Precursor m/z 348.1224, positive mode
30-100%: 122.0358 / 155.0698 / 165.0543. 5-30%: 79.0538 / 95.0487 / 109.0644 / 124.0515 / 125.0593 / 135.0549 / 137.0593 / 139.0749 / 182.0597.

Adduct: [M+H]+
Candidate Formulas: C11H23F2N3O3S2 (+0.7 ppm), C21H17NO4 (-1.8 ppm), C14H22FN3O2S2 (+4.0 ppm), C15H22ClNO6 (+4.5 ppm); 38 CHNOPSFCl formulas within 5 ppm
Formula: C21H17NO4
Smiles: COc1cc(OC)cc(C(=O)Nc2ccc3c(c2)oc2ccccc23)c1
Name: N-dibenzofuran-3-yl-3,5-dimethoxybenzamide
Instrument: Orbitrap ID-X
Collision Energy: NCE 60
